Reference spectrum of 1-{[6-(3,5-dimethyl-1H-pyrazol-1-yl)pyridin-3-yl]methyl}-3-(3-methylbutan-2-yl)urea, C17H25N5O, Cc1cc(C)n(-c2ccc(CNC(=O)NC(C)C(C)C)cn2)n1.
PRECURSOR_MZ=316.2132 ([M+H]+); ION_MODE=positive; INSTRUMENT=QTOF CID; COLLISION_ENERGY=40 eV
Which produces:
Faint, up to 5%	144.080 146.084 169.077 [C11H9N2+] 185.071 [C11H9N2O+] 188.083
Moderate, 5 to 30%	143.074 174.103 [C10H12N3+] 186.080 203.130 [C11H15N4+]
Intense, over 30%	186.103 [C11H12N3+] 229.109 [C12H13N4O+]
